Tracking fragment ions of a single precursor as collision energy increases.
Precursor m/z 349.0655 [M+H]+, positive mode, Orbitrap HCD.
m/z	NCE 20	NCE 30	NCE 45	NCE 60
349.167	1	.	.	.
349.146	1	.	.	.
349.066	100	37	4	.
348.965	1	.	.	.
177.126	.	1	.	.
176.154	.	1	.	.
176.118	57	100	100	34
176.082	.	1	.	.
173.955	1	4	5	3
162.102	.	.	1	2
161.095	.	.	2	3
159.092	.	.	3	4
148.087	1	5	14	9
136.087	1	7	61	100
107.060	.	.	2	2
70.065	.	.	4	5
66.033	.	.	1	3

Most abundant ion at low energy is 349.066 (C15H18BrN4O+); at high energy it is 136.087 (C7H10N3+).
Question: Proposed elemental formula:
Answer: C15H17BrN4O
Question: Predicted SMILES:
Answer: Cc1ncnc(N2CCC(Oc3ccncc3Br)C2)c1C
Question: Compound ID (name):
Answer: 4-{3-[(3-bromopyridin-4-yl)oxy]pyrrolidin-1-yl}-5,6-dimethylpyrimidine
